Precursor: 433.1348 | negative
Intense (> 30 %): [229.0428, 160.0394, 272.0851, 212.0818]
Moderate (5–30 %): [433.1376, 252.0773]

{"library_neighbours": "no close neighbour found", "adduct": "[M-H]-", "neutral_mass": "434.1413", "candidate_formulas": "C23H22N4O3S (+1.9 ppm), C11H22F4N10S2 (+3.3 ppm), C10H24ClF5N8OS (+4.2 ppm), C16H16F6N8 (+4.3 ppm), C18H22F4N4O2S (+4.9 ppm); 118 CHNOPSFCl formulas within 5 ppm", "formula": "C23H22N4O3S", "fragments": "272.0851 C14H14N3OS-", "name": "N-PHENYL-6-({2-[2-(PHENYLFORMAMIDO)ACETAMIDO]ETHYL}SULFANYL)PYRIDINE-3-CARBOXAMIDE", "smiles": "O=C(CNC(=O)c1ccccc1)NCCSc1ccc(C(=O)Nc2ccccc2)cn1", "instrument": "Orbitrap ID-X", "collision_energy": "20% (normalized)"}
